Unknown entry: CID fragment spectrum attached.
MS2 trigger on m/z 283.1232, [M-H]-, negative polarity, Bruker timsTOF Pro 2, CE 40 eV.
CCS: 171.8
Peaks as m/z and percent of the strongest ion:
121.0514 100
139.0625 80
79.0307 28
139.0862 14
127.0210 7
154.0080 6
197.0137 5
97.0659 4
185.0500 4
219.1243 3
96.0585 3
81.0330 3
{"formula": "C12H20N4O2S", "rdbe": "5", "groups": "amide, thioether, pyrazole", "smiles": "CSc1nn(C)c(NC(=O)CC(C)(C)C)c1C(N)=O", "name": "5-(3,3-dimethylbutanamido)-1-methyl-3-(methylsulfanyl)-1H-pyrazole-4-carboxamide"}
